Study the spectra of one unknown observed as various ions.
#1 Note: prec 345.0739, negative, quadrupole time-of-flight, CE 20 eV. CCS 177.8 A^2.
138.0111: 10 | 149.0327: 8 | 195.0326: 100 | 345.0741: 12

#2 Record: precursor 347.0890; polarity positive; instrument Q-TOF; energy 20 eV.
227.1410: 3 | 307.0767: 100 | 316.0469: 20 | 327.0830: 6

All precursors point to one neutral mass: 346.0812 from 345.0739 as [M-H]-, 346.0817 from 347.0890 as [M+H]+.
{"formula": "C14H14ClF3N4O", "fragments": "from the [M-H]- precursor, 195.0326 C9H8ClN2O-; 149.0327 C5H4F3N2-", "smiles": "CNC(=O)c1ccc(Cl)c(NCc2cc(C(F)(F)F)nn2C)c1"}
